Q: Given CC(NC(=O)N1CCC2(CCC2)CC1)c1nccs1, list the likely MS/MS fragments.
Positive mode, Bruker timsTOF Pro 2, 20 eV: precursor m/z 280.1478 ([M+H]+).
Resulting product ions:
155.028 100 C6H7N2OS+
126.129 95 C8H16N+
112.022 38 C5H6NS+
280.148 17 C14H22N3OS+
152.108 14 C9H14NO+
157.024 5
169.134 3 C9H17N2O+
